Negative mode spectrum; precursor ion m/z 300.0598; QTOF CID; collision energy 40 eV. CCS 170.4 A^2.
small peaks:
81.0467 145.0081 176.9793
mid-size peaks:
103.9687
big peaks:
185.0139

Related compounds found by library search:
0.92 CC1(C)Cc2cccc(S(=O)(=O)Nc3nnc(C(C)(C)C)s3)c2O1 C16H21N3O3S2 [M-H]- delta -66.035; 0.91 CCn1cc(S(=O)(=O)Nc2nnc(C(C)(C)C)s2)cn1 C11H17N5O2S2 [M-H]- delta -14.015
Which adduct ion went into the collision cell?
[M-H]-
What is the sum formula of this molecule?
C10H15N5O2S2
Predicted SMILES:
Cn1cc(S(=O)(=O)Nc2nnc(C(C)(C)C)s2)cn1
Which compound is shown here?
N-(5-tert-butyl-1,3,4-thiadiazol-2-yl)-1-methyl-1H-pyrazole-4-sulfonamide
